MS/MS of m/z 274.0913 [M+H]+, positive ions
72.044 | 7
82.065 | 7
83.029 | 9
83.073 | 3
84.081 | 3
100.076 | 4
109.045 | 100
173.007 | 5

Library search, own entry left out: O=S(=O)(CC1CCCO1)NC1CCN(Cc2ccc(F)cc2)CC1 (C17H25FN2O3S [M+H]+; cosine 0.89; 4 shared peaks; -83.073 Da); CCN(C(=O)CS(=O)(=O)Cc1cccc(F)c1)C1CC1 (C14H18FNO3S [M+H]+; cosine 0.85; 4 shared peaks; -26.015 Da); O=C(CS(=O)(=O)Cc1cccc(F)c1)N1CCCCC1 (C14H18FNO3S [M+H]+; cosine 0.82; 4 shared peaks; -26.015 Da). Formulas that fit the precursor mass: C12H16FNO3S (+1.9 ppm), C11H15NO7 (-3.0 ppm), C7H11F4N5O2 (-3.2 ppm), C10H13F2N5S (-7.1 ppm); 25 CHNOPSFCl formulas within 10 ppm. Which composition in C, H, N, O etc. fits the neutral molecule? C12H16FNO3S. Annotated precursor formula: C12H17FNO3S+. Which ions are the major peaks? 173.007 C7H6FO2S+, 109.045 C7H6F+, 100.076 C5H10NO+, 82.065 C5H8N+, 72.044 C3H6NO+. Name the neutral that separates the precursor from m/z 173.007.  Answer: C5H11NO. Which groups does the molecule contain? alcohol, sulfonamide, benzene ring, piperidine, aryl fluoride. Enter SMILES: Fc1ccc(S(=O)(=O)N2CCC(O)CC2)c(C)c1. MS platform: Bruker timsTOF Pro 2. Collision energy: 40 eV. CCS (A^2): 154.7.
